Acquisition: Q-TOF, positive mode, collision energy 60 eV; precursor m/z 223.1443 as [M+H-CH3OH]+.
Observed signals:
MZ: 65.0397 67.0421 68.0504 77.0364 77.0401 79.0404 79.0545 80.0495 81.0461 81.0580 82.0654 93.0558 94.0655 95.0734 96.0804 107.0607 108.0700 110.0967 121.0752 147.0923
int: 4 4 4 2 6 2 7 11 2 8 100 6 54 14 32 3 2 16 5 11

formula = C13H22N2O3
smiles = COCc1cc(CN2CCCC(C)(OC)C2)no1
